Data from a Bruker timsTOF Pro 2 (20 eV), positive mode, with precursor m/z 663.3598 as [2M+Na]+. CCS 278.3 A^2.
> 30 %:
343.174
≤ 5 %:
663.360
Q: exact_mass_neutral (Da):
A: 320.1848
Q: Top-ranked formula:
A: C16H24N4O3
Q: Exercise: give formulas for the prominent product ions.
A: 343.174 C16H24N4NaO3+
